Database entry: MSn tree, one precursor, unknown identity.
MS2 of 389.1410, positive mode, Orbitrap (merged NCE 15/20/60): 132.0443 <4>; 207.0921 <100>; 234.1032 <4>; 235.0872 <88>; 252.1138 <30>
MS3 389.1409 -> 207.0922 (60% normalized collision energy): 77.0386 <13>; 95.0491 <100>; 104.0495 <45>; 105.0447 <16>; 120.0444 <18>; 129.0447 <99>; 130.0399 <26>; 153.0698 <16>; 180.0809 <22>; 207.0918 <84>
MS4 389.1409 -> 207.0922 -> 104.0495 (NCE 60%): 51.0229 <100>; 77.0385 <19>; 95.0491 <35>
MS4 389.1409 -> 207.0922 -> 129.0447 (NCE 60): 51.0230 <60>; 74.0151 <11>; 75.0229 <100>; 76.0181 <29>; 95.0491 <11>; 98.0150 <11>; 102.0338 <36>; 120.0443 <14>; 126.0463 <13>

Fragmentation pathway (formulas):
C22H18FN4O2+ -(C8H7FN2O2)-> C14H11N2+ -(C7H5N)-> C7H6N+
C22H18FN4O2+ -(C8H7FN2O2)-> C14H11N2+ -(C6H6)-> C8H5N2+
adduct: [M+H]+
formula: C22H17FN4O2
smiles: O=C(Nc1ccccc1F)NC1N=C(c2ccccc2)c2ccccc2NC1=O
